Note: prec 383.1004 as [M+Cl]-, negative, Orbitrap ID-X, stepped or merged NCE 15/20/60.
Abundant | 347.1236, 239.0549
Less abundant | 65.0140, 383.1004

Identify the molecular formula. C16H15F3N6
Fragment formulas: 347.1236 C16H14F3N6-; 239.0549 C10H6F3N4-
What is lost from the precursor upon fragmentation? ClH (hydrogen chloride) to 347.1236
Assigned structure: n1c(NCc2cnn(C)c2C)cc(C(F)(F)F)nc1-c1cccnc1
